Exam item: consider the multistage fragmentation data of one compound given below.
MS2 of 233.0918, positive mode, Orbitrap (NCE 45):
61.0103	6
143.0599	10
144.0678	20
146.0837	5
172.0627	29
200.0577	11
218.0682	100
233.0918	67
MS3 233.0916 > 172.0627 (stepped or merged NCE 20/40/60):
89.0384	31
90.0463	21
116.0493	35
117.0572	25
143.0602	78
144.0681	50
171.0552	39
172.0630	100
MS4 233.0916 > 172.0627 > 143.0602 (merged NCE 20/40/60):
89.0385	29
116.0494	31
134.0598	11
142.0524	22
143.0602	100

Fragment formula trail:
C12H13N2O3+ -(C2H5O2)-> C10H8N2O+ -(CHO)-> C9H7N2+
Adduct: [M+H]+
Formula: C12H12N2O3
Class: Organic acids and derivatives / Carboxylic acids and derivatives
Smiles: O=C(O)c1ccc2c(c1)NC(=O)C1CCCN21
